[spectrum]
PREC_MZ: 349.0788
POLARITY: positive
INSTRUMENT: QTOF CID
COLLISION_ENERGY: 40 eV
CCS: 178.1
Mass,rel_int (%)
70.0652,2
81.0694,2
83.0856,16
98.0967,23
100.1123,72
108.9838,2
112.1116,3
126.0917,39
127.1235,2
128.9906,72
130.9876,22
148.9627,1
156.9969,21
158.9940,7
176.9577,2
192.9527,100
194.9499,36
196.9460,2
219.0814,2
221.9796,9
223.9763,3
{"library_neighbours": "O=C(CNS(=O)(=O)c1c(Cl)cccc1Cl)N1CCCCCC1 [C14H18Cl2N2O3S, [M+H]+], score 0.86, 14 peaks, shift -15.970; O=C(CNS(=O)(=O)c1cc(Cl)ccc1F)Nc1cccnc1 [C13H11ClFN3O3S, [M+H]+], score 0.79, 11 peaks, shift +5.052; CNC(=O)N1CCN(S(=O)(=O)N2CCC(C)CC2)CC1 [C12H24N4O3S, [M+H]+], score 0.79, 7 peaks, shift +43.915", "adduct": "[M+H]+", "candidate_formulas": "C14H18ClFN2O3S (+1.3 ppm), C20H13FN2OS (-5.0 ppm), C14H21Cl2F3S (+6.4 ppm), C18H9F5N2 (+8.4 ppm), C15H8F4N6 (-9.0 ppm); 118 CHNOPSFCl formulas within 10 ppm", "formula": "C14H18ClFN2O3S", "fragments": "221.9796 C7H6ClFNO2S+; 192.9527 C6H3ClFO2S+; 128.9906 C6H3ClF+; 126.0917 C7H12NO+; 100.1123 C6H14N+; 98.0967 C6H12N+; 83.0856 C6H11+", "groups": "amide; sulfonamide; benzene ring; aryl fluoride; aryl chloride", "smiles": "O=C(CNS(=O)(=O)c1ccc(F)c(Cl)c1)N1CCCCCC1", "name": "N-[2-(azepan-1-yl)-2-oxoethyl]-3-chloro-4-fluorobenzene-1-sulfonamide"}
